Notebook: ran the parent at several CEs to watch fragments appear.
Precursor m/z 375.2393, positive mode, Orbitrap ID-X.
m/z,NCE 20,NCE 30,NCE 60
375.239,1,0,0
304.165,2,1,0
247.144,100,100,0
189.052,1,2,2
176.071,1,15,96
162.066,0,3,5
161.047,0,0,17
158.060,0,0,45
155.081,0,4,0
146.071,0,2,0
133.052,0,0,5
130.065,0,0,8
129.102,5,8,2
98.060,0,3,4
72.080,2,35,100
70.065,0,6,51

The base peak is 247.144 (C14H19N2O2+) when the collision energy is low and 72.080 (C4H10N+) when it is high.
How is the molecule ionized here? [M+H]+. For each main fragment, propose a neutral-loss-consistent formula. 247.144 C14H19N2O2+, 176.071 C10H10NO2+, 158.060 C10H8NO+, 72.080 C4H10N+, 70.065 C4H8N+. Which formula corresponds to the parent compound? C20H30N4O3. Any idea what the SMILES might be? CNC(=O)C1CCCN1C(=O)NCC(c1cccc(OC)c1)N1CCCC1.
